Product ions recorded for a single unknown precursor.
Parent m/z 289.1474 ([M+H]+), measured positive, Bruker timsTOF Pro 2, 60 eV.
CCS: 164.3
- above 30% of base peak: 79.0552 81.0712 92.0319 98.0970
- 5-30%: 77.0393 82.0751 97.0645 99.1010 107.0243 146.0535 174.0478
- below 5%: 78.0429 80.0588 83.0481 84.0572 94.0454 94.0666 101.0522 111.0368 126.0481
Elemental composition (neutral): C12H18F2N4O2
Assigned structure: O=C(Nc1cnn(CC(F)F)c1)NC1CCCCC1O
Any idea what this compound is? 3-[1-(2,2-difluoroethyl)-1H-pyrazol-4-yl]-1-[(1S,2S)-2-hydroxycyclohexyl]urea
